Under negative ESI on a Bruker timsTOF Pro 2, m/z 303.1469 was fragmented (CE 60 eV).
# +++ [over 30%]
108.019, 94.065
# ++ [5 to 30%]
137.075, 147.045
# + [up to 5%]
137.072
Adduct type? [M-H]-. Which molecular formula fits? C15H20N4O3. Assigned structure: CCCC(C(=O)O)n1ccc(NC(=O)c2ccc(C)n2C)n1.
